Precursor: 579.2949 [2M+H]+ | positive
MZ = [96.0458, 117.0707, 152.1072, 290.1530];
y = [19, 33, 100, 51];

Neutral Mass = 289.1426
Formula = C15H19N3O3
Fragments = 152.1072 C9H14NO+; 117.0707 C9H9+; 96.0458 C5H6NO+
Groups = alcohol, urea, benzene ring
Smiles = Cc1cc(CNC(=O)NC(CO)Cc2ccccc2)on1
Instrument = Bruker timsTOF Pro 2
Collision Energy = 40 eV
Ccs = 222.0
